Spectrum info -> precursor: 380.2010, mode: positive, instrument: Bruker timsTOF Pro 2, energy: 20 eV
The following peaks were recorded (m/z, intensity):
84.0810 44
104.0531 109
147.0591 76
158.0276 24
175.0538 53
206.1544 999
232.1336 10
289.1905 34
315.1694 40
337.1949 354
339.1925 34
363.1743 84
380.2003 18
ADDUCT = [M+H]+
PRECURSOR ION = C19H30N3O3S+
NEUTRAL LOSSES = H3N (ammonia) to 363.1743; CHNO (isocyanic acid) to 337.1949
DIAGNOSTIC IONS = 84.0810 = tetrahydropyridinium (piperidine type)
FORMULA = C19H29N3O3S
GROUPS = amide, urea, thioether, benzene ring, piperidine
SMILES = CSCCC(NC(N)=O)C(=O)N1CCC(Oc2cc(C)ccc2C)CC1
